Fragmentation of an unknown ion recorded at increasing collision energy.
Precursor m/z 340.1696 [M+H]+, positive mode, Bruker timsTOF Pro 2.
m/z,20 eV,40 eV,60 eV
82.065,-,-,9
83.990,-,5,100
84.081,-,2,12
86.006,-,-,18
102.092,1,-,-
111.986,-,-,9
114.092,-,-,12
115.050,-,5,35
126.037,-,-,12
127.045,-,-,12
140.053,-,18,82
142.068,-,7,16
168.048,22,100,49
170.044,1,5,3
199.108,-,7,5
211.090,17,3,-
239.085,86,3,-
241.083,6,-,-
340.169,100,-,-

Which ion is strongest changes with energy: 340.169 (C16H26N3O3S+) at the low end, 83.990 (C3H2NS+) at the high end.
- List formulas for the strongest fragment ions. 239.085 C11H15N2O2S+; 211.090 C10H15N2OS+; 168.048 C8H10NOS+; 142.068 C7H12NS+; 140.053 C7H10NS+; 127.045 C6H9NS+; 126.037 C6H8NS+; 115.050 C4H7N2O2+
- Give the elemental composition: C16H25N3O3S
- Output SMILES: CN(CC(=O)N1CCC(O)CC1)C(=O)c1cnc(C(C)(C)C)s1
- Compound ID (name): 2-tert-butyl-N-[2-(4-hydroxypiperidin-1-yl)-2-oxoethyl]-N-methyl-1,3-thiazole-5-carboxamide
